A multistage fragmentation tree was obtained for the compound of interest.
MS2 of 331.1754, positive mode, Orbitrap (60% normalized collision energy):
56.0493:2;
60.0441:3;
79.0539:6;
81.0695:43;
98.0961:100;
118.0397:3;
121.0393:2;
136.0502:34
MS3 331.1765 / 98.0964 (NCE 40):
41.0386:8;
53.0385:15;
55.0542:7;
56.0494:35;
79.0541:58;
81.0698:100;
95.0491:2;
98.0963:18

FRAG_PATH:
C17H23N4O3+, minus C11H11N3O3 gives C6H12N+
- By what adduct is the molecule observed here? [M+H]+
- What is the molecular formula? C17H22N4O3
- Deduced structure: CCOc1ncccc1-c1noc(C(NC(C)=O)C2CCCC2)n1
